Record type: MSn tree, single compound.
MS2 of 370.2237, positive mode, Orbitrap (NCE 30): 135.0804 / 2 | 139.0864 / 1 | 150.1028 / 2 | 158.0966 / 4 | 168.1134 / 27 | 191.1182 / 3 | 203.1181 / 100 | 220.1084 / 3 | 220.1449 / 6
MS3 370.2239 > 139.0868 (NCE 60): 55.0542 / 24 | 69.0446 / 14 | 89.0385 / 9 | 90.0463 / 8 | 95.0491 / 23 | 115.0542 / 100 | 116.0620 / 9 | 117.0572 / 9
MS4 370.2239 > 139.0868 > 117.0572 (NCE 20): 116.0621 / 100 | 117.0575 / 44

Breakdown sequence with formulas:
C20H28N5O2+ -(C13H17N3O)-> C7H11N2O+
ADDUCT: [M+H]+
FORMULA: C20H27N5O2
SMILES: N(CC1CCN(c2ccccc2)C1)C(=O)N1CCCC(c2nc(C)no2)C1
